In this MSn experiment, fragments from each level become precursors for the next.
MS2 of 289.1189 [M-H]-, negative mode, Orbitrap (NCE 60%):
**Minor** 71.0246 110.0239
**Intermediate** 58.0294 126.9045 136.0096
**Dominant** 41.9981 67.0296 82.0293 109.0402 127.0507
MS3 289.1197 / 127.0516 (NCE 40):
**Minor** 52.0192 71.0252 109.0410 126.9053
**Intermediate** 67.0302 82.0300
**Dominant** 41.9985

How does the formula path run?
C15H17N2O4-, minus C10H10O2 gives C5H7N2O2-
{"formula": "C15H18N2O4", "smiles": "COc1cccc(CCC(=O)NC2CCC(=O)NC2=O)c1"}
